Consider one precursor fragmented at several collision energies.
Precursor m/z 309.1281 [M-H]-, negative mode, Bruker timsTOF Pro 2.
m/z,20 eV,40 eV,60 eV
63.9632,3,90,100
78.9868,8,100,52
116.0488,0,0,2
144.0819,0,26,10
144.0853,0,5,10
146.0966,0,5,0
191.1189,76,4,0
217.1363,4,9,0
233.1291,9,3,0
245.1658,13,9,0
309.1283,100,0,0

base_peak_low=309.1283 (C15H21N2O3S-); base_peak_high=63.9632 (O2S-)
fragments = 245.1658 C15H21N2O-, 191.1189 C11H15N2O-, 144.0819 C10H10N-, 78.9868 CH3O2S-, 63.9632 O2S-
formula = C15H22N2O3S
smiles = S1(=O)(=O)CCC(NC(=O)CNc2c(C)cccc2CC)C1
